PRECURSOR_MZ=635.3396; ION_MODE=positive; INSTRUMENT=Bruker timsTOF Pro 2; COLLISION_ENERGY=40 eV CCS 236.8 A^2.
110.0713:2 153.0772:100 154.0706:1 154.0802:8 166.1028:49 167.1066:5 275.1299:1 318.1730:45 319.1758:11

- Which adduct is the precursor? [2M+H]+
- Monoisotopic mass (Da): 317.1652
- MolecularFormula: C16H20FN5O
- What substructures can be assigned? urea, benzene ring, pyrrolidine, aryl fluoride
- Enter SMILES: CC(NC(=O)N1CCC(c2cccc(F)c2)C1)c1nncn1C
